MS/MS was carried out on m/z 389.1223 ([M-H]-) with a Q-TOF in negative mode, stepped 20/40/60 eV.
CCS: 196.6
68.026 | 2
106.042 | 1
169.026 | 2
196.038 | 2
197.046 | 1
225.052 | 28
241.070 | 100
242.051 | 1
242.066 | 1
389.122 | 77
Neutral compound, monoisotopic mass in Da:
390.1304
Candidate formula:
C19H17F3N4O2
For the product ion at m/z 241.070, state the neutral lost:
C9H8O2
Report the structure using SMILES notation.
COc1ccccc1CC(=O)NC(c1cccc(C(F)(F)F)c1)c1nnc[nH]1
